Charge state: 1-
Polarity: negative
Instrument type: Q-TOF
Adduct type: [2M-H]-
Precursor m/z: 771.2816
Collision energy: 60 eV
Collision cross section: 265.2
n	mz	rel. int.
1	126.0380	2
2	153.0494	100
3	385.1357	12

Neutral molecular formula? C16H26N4O3S2. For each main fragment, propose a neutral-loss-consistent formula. 153.0494 C7H9N2S-. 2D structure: CCCS(=O)(=O)N1CCC(NC(=O)Nc2nc3c(s2)CCCC3)CC1. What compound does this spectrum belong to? 1-[1-(propane-1-sulfonyl)piperidin-4-yl]-3-(4,5,6,7-tetrahydro-1,3-benzothiazol-2-yl)urea.
